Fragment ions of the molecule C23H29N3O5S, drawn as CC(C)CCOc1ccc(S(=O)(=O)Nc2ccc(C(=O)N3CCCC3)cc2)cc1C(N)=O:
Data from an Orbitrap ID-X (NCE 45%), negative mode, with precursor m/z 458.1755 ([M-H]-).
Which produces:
peaks:
- mz: 323.1259
  intensity: 100
- mz: 280.1199
  intensity: 62
- mz: 149.0468
  intensity: 33
- mz: 415.1672
  intensity: 16
  label: "C22H27N2O4S-"
- mz: 283.1069
  intensity: 12
- mz: 41.9979
  intensity: 12
  label: "CNO-"
- mz: 188.0937
  intensity: 8
- mz: 168.9948
  intensity: 8
- mz: 121.0286
  intensity: 7
  label: "C7H5O2-"
- mz: 200.0572
  intensity: 7
- mz: 322.1176
  intensity: 6
- mz: 189.1013
  intensity: 6
- mz: 187.0499
  intensity: 5
